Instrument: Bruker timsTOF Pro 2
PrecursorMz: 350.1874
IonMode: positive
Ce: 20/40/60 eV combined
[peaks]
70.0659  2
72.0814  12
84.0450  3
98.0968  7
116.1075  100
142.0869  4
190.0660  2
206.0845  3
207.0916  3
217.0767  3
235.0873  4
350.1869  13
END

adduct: [M+H]+
formula: C21H23N3O2
smiles: CC1CN(C(=O)Nc2c(-c3ccccc3)[nH]c3ccccc23)CCCO1
